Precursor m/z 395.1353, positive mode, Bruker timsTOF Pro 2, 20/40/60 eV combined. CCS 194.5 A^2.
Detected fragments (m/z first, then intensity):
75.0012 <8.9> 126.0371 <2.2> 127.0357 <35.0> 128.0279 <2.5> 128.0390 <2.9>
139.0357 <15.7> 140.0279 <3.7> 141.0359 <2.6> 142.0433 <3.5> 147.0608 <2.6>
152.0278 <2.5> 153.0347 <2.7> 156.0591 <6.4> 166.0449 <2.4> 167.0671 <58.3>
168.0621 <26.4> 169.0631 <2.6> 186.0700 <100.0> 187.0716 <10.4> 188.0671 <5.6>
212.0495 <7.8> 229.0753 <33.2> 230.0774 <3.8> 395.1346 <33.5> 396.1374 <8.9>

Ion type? [M+H]+
Q: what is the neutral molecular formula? C18H20F2N4O2S
Elucidated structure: O=C(Nc1nnc(C2CCOCC2)s1)NC1(c2ccc(F)cc2F)CCC1
